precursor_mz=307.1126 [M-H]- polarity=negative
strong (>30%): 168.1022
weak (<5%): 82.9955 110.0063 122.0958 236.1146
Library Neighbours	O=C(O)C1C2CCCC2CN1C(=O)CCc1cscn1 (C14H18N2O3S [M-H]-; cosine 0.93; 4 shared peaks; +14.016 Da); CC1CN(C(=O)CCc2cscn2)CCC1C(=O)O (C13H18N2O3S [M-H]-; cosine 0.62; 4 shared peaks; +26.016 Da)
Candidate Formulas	C15H20N2O3S (+1.3 ppm), C12H18F6O2 (-4.0 ppm), C14H25ClO3S (-4.6 ppm); 42 CHNOPSFCl formulas within 10 ppm
Formula	C15H20N2O3S
Fragments	168.1022 C9H14NO2-
Rdbe	7
Smiles	O=C(O)C1CC2CCCCC2N1C(=O)CCc1cscn1
Instrument	Bruker timsTOF Pro 2
Collision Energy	60 eV
Ccs	173.0
